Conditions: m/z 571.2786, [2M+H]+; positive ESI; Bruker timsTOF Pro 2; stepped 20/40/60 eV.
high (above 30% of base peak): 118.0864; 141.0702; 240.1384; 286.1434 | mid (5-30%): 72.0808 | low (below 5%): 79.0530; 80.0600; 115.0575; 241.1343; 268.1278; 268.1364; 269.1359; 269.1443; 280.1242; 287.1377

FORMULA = C17H19NO3
SMILES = CC(C)C(NC(=O)Cc1cccc2ccccc12)C(=O)O
